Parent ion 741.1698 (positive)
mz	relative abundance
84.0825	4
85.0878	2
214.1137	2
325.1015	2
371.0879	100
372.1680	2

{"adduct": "[2M+H]+", "neutral_mass": "370.0799", "formula": "C16H16F2N2O4S", "precursor_ion": "C32H33F4N4O8S2+", "fragments": "84.0825 C5H10N+", "groups": "amide, sulfonamide, benzene ring, piperidine, furan, aryl fluoride", "smiles": "O=C(Nc1ccc(F)cc1F)c1ccc(S(=O)(=O)N2CCCCC2)o1", "instrument": "Bruker timsTOF Pro 2", "collision_energy": "stepped 20/40/60 eV", "ccs": "252.8"}
